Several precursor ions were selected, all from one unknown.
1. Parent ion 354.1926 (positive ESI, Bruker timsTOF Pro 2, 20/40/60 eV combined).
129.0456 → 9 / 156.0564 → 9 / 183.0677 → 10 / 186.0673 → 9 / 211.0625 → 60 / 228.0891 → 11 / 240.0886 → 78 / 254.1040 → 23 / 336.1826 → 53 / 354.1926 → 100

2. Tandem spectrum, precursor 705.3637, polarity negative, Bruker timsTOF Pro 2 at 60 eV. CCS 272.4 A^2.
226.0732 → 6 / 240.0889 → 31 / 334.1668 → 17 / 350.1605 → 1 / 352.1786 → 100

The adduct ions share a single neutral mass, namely 353.1853 from 354.1926 as [M+H]+, 353.1855 from 705.3637 as [2M-H]-.
Formula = C19H23N5O2
Fragments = from the [M+H]+ precursor, 336.1826 C19H22N5O+; 254.1040 C13H12N5O+; 240.0886 C12H10N5O+; 228.0891 C11H10N5O+; 211.0625 C11H7N4O+
Smiles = O=c1[nH]c(NCC(O)C2CCCCC2)nc2c1cnn2-c1ccccc1
